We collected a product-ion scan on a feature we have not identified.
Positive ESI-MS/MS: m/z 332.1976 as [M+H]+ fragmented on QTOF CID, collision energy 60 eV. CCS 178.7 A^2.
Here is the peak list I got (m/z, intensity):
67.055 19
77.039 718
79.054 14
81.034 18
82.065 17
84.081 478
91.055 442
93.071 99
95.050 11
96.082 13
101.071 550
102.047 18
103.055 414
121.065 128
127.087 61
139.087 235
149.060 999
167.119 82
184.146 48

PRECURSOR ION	C18H26N3O3+
FRAGMENTS	149.060 C9H9O2+, 139.087 C7H11N2O+, 121.065 C8H9O+, 103.055 C8H7+, 101.071 C4H9N2O+, 91.055 C7H7+, 84.081 C5H10N+, 77.039 C6H5+
FORMULA	C18H25N3O3
SMILES	CCc1ccc(O)c(C(=O)N2CCC(N3CCCNC3=O)CC2)c1
